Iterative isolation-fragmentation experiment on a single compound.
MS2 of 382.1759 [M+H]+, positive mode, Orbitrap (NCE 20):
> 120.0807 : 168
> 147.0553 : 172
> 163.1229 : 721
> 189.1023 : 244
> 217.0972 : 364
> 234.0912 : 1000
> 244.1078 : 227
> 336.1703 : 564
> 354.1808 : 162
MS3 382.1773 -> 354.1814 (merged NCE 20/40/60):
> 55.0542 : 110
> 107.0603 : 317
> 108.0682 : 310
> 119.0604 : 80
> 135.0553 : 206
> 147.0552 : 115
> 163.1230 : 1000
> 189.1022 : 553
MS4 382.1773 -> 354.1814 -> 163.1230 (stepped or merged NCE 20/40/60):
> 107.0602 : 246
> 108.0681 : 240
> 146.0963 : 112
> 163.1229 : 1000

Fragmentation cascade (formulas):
C21H24N3O4+ -(CO)-> C20H24N3O3+ -(C10H9NO3)-> C10H15N2+
Q: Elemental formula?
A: C21H23N3O4
Q: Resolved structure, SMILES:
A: CC(C)C1C(=O)Nc2ccccc2N1C(=O)NC(Cc1ccccc1)C(=O)O
